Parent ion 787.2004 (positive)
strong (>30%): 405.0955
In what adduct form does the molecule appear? [2M+Na]+
Write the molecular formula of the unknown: C17H14F4N4O2
Annotated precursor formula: C34H28F8N8NaO4+
Instrument: Bruker timsTOF Pro 2
Which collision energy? 60 eV
CCS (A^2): 261.1
